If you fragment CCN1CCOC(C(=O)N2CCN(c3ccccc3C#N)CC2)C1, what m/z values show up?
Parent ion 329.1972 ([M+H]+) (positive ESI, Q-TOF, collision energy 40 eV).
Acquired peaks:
114.0917:100 84.0813:28 86.0969:8 329.1984:3 188.1186:2
CCS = 174.8
